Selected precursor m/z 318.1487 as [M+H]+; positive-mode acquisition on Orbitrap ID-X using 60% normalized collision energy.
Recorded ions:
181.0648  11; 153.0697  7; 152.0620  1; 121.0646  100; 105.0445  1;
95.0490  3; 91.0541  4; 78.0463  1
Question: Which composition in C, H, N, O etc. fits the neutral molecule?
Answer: C21H19NO2
Question: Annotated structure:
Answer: COc1ccc(CNC(=O)c2ccccc2-c2ccccc2)cc1
Question: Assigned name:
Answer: N-(4-methoxybenzyl)[1,1'-biphenyl]-2-carboxamide
